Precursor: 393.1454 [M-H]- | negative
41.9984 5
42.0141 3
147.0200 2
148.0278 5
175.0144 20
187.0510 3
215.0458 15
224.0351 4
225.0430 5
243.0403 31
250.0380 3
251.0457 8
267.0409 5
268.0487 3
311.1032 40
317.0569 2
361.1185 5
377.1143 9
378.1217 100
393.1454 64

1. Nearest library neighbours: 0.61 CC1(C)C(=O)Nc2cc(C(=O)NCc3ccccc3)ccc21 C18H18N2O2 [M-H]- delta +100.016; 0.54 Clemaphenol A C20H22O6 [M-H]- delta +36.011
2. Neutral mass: 394.1529
3. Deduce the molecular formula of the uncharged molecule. C22H22N2O5
4. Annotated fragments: 378.1217 C21H18N2O5-; 377.1143 C21H17N2O5-; 361.1185 C21H17N2O4-; 311.1032 C17H15N2O4-; 243.0403 C12H7N2O4-; 215.0458 C11H7N2O3-; 41.9984 CNO-
5. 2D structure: CCCOc1cccc(C(=O)Nc2cc(NC(=O)c3ccco3)ccc2OC)c1
6. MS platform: Orbitrap ID-X, MSn scans merged into one pseudo-MS2
7. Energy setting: NCE 20/30/40/60 merged
